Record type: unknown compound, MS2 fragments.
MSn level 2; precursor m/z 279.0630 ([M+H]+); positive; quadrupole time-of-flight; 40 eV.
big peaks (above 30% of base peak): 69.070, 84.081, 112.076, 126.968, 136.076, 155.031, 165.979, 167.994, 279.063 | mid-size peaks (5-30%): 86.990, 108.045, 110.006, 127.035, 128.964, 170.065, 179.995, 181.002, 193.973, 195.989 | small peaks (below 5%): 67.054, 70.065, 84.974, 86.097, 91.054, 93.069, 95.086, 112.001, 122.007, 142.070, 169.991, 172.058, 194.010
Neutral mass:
278.0548
Elemental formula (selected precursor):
C13H15N2OS2+
Fragment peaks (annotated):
167.994 C7H6NS2+; 165.979 C7H4NS2+; 112.076 C6H10NO+; 84.081 C5H10N+; 69.070 C5H9+
Annotation, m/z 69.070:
C5H9+
Which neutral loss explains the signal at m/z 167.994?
C6H9NO
Telltale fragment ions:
84.081 = tetrahydropyridinium (piperidine type)
What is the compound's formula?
C13H14N2OS2
Determine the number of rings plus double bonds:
8
Substructure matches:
amide, piperidine, thiophene, thiazole
Connectivity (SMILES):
O=C(c1cnc(-c2cccs2)s1)N1CCCCC1
Annotated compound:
1-[2-(thiophen-2-yl)-1,3-thiazole-5-carbonyl]piperidine
